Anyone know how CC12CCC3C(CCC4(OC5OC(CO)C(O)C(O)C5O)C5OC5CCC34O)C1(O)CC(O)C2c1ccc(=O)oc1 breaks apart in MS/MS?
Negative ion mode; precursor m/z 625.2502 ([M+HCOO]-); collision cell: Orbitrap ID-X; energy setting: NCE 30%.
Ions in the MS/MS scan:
abundant (>30%): m/z 71.0134 [C3H3O2-] 101.0241 [C4H5O3-] 113.0241 [C5H5O3-] 161.0451 [C6H9O5-] 373.1999 [C22H29O5-] 417.1895 [C23H29O7-] 579.2440 [C29H39O12-]
less abundant (5-30%): m/z 89.0243 [C3H5O3-] 389.1940
